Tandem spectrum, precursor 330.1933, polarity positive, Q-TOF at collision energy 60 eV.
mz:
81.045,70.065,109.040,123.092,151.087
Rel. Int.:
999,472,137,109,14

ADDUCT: [M+H]+
FORMULA: C17H23N5O2
NAME: 1-[2-(5-cyclopropyl-1,2,4-oxadiazol-3-yl)pyrrolidin-1-yl]-2-[1-(propan-2-yl)-1H-pyrazol-3-yl]ethan-1-one
SMILES: CC(C)n1ccc(CC(=O)N2CCCC2c2noc(C3CC3)n2)n1
